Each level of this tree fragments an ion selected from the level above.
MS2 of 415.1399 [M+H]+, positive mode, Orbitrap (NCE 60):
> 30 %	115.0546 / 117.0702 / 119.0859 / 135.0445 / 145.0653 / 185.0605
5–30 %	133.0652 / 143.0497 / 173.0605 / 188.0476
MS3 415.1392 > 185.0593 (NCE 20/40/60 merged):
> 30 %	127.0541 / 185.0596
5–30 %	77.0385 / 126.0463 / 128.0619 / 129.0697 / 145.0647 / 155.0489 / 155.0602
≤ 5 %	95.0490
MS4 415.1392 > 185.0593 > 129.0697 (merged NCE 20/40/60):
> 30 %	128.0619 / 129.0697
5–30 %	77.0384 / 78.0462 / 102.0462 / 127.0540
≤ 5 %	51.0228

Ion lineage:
C22H23O8+ -(C10H14O6)-> C12H9O2+ -(C2O2)-> C10H9+
1. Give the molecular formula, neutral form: C22H22O8
2. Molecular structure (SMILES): COc1cc(C2c3cc4c(cc3C(O)C3COC(=O)C23)OCO4)cc(OC)c1OC
3. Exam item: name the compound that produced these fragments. podophyllotoxin
